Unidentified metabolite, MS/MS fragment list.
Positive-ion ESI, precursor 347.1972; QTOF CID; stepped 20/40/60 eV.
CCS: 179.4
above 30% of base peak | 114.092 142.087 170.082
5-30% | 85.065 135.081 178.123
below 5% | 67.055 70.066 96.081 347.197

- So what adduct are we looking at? [M+H]+
- What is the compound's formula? C19H26N2O4
- Moieties: amide, lactam, alcohol, methoxy, benzene ring
- Molecular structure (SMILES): COc1ccc2c(c1)N(C(=O)CN1CCCCC(O)C1=O)CCCC2
